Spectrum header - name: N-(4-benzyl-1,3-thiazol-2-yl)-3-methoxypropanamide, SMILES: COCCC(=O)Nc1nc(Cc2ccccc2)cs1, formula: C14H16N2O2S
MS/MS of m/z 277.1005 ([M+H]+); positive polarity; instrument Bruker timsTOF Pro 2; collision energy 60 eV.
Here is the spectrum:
"m/z","intensidad"
"69.045","107"
"70.995","426"
"86.006","230"
"91.055","372"
"113.017","999"
"115.055","22"
"125.018","52"
"138.997","46"
Collision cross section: 162.2
